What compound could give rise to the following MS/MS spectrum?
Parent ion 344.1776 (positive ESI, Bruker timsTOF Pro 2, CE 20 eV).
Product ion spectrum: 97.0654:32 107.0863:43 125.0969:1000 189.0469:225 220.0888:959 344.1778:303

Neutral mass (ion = [M+H]+): 344.1776 - 1.0073 = 343.1703 Da.
Candidates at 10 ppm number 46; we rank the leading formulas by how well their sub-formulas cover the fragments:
C19H22FN3O2 +2.1 ppm, 100%
C11H21N9O4 -3.9 ppm, 100%
C22H21N3O +5.4 ppm, 100%
Coverage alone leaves C19H22FN3O2 and C11H21N9O4 tied. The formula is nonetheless C19H22FN3O2 (+2.1 ppm, RDBE 10).
Product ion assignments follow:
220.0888 C11H11FN3O+, loss of C8H12O
189.0469 C10H6FN2O+, loss of C9H17NO
125.0969 C8H13O+, loss of C11H10FN3O
97.0654 C6H9O+, loss of C13H14FN3O
What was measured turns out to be CN(C(=O)c1ccn(-c2ccc(F)cc2)n1)C1C2CCOC2C1(C)C, i.e. C19H22FN3O2.
